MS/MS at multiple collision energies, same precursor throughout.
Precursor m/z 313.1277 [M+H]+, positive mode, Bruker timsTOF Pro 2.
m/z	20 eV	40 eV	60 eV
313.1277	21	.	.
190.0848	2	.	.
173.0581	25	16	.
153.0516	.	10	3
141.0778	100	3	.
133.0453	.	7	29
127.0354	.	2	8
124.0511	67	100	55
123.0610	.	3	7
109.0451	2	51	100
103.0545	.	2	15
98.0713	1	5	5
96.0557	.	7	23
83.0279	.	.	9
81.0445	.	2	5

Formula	C14H15F3N4O
Smiles	Cn1ccc(NC(=O)NC(C)(c2ccccc2)C(F)(F)F)n1
